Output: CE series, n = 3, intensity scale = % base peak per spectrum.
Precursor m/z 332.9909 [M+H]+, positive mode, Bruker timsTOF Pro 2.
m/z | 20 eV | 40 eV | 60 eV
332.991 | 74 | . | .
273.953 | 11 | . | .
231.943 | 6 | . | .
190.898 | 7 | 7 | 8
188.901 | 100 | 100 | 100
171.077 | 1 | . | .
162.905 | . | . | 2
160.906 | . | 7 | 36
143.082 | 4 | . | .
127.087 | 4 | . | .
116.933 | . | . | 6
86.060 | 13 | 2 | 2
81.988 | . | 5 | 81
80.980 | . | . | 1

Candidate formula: C11H13BrN2O3S
Elucidated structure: CNC(=O)C1CN(C(=O)c2csc(Br)c2)CCO1
